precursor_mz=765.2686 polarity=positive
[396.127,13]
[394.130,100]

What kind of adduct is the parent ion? [2M+Na]+
Enter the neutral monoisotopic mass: 371.1401
Assigned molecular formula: C20H22ClN3O2
Which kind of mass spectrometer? Bruker timsTOF Pro 2
CE: 20/40/60 eV combined
Collision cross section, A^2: 276.6
